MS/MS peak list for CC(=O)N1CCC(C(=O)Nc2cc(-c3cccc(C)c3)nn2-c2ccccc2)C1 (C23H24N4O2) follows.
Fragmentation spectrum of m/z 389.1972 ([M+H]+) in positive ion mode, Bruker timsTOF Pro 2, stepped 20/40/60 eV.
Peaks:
389.1980	100
250.1343	87
98.0605	13
262.1342	10
106.0656	8
118.0655	5
133.0765	5
276.1138	5
70.0658	5
209.1078	5
233.1073	3
119.0619	3
132.0739	3
347.1872	2
91.0547	2
CCS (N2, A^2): 198.5
